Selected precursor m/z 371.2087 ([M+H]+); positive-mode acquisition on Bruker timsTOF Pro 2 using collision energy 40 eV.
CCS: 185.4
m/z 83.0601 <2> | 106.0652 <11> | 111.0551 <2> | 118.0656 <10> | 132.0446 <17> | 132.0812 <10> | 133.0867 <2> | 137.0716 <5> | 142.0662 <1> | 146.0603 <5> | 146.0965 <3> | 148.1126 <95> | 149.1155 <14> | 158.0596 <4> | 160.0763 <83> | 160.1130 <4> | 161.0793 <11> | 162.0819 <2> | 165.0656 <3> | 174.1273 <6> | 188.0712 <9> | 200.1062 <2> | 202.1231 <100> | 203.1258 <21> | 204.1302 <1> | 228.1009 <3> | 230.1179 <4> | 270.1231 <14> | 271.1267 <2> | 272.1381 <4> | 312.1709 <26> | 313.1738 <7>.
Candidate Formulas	C20H26N4O3 (+2.5 ppm), C18H23FN8 (-4.2 ppm), C17H36ClO4P (-6.9 ppm), C10H30N10OS2 (-8.4 ppm), C17H28ClFN6 (-9.1 ppm); 55 CHNOPSFCl formulas within 10 ppm
Formula	C20H26N4O3
Precursor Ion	C20H27N4O3+
Fragments	312.1709 C18H22N3O2+, 270.1231 C15H16N3O2+, 202.1231 C13H16NO+, 160.0763 C10H10NO+, 148.1126 C10H14N+, 132.0446 C8H6NO+, 118.0656 C8H8N+, 106.0652 C7H8N+
Smiles	CC(=O)NC(C)(C)c1noc(C2CC(=O)N(c3cccc(C(C)C)c3)C2)n1
